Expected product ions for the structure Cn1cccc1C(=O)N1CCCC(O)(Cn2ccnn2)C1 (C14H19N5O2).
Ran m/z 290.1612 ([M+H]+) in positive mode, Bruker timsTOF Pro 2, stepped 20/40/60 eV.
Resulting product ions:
dominant (> 30 %): 108.045 [C6H6NO+]. intermediate (5–30 %): 80.051 [C5H6N+] 209.104 [C9H13N4O2+]. minor (≤ 5 %): 96.082 [C6H10N+] 165.114 [C8H13N4+] 290.162 [C14H20N5O2+].
